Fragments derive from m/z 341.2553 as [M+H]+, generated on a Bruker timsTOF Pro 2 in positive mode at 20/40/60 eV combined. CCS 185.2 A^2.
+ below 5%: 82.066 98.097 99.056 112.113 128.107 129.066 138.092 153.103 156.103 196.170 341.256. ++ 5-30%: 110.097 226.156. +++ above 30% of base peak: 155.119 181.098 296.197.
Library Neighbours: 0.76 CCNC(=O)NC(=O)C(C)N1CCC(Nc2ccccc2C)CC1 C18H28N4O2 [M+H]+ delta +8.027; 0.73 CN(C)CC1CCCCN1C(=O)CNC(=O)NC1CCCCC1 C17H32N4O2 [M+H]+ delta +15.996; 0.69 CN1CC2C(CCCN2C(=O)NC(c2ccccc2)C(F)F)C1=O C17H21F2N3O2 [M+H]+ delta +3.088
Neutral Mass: 340.2474
Formula: C17H32N4O3
Fragments: 296.197 C15H26N3O3+; 226.156 C11H20N3O2+; 181.098 C9H13N2O2+; 155.119 C8H15N2O+; 110.097 C7H12N+
Smiles: C(C(=O)NC(=O)NCC)N1CCC(CN2CC(C)OC(C)C2)CC1
